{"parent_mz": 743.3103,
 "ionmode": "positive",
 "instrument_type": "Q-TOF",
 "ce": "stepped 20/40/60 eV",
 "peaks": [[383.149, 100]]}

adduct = [2M+Na]+
formula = C18H21FN4O3
fragments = 383.149 C18H21FN4NaO3+
